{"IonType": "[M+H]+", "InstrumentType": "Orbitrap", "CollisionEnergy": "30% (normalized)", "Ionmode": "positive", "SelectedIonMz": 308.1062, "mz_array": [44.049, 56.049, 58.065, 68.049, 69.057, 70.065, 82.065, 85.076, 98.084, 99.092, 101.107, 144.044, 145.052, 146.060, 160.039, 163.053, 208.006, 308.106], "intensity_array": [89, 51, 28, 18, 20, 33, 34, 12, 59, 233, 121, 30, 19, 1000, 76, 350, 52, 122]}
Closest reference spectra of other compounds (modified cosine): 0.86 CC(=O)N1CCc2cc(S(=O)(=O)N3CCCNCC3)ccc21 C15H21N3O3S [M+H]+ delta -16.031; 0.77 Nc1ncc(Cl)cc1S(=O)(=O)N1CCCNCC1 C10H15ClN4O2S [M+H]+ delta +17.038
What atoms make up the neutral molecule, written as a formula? C14H17N3O3S
Superclass/class: Organoheterocyclic compounds > Isoquinolines and derivatives > Isoquinolones and derivatives
Functional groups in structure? secondary amine; sulfonamide; benzene ring; pyridine
Structural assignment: O=c1[nH]ccc2c(S(=O)(=O)N3CCCNCC3)cccc12
What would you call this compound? Hydroxyfasudil
